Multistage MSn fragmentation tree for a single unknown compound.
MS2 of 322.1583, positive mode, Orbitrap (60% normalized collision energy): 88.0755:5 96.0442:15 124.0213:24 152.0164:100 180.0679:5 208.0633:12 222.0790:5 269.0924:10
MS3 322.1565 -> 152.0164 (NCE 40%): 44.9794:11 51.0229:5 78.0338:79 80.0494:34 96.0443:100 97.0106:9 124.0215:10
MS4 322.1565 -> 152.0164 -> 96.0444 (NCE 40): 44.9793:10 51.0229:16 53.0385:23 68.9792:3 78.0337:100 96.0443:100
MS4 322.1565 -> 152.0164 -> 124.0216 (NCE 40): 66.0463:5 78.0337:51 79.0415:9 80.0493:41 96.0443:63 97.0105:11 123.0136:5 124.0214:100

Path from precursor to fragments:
C16H24N3O2S+ -(C9H18N2O)-> C7H6NOS+ -(C2S)-> C5H6NO+
C16H24N3O2S+ -(C9H18N2O)-> C7H6NOS+ -(CO)-> C6H6NS+
How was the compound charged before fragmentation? [M+H]+
Assigned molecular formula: C16H23N3O2S
Structure, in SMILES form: CSc1ncccc1C(=O)NCC1(N2CCOCC2)CCC1
